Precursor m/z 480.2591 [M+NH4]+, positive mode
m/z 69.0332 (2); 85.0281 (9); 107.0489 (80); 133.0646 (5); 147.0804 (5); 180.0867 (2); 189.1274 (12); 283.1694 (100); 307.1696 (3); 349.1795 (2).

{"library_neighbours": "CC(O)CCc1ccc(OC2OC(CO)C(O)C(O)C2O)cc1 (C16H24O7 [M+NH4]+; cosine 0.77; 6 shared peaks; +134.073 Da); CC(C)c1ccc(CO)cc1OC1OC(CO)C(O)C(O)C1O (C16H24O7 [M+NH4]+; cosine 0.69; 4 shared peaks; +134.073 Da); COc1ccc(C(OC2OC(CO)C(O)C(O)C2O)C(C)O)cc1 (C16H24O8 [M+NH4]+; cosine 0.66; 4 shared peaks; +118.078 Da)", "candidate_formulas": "C25H34O8 (-0.2 ppm), C19H41ClFN2O3PS (+1.0 ppm), C22H26N10O2 (+2.7 ppm), C16H33F3N6O4S (+3.6 ppm); 85 CHNOPSFCl formulas within 5 ppm", "formula": "C25H34O8", "fragments": "283.1694 C19H23O2+; 189.1274 C13H17O+; 147.0804 C10H11O+; 107.0489 C7H7O+; 85.0281 C4H5O2+", "diagnostic_ions": "107.0489 = hydroxybenzyl", "np_class": "Shikimates and Phenylpropanoids > Diarylheptanoids", "smiles": "OCC1OC(OC(CCCCc2ccc(O)cc2)CCc2ccc(O)cc2)C(O)C(O)C1O", "name": "(2r,3r,4s,5s,6r)-2-[1,7-bis(4-hydroxyphenyl)heptan-3-yloxy]-6-(hydroxymethyl)oxane-3,4,5-triol", "main_family": "Betulaceae", "instrument": "Orbitrap ID-X", "collision_energy": "NCE 15/20/60 merged"}
